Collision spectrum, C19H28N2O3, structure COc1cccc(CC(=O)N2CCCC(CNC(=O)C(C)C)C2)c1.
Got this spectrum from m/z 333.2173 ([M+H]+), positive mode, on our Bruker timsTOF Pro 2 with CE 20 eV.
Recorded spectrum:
# peak_mz | RelativeIntensity
84.081 | 2
96.081 | 3
98.097 | 7
167.155 | 13
185.166 | 37
246.149 | 31
263.176 | 52
333.218 | 100
